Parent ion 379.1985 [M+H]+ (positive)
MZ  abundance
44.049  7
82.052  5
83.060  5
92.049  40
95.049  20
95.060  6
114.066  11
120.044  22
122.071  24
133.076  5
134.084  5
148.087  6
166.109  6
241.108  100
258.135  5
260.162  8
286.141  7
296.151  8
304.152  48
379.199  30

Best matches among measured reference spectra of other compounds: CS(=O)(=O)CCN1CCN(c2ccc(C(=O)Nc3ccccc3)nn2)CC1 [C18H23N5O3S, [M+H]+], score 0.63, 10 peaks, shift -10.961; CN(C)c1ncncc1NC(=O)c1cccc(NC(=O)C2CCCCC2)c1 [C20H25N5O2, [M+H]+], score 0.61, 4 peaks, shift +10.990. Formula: C19H22N8O. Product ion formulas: 260.162 C12H18N7+; 241.108 C13H13N4O+; 122.071 C6H8N3+; 120.044 C7H6NO+; 92.049 C6H6N+. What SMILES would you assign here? n1nc(C(=O)Nc2ccccc2)ccc1N1CCN(Cc2n[nH]c(C)n2)CC1. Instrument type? Orbitrap ID-X, MSn scans merged into one pseudo-MS2. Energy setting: NCE 20/30/40/60 merged.
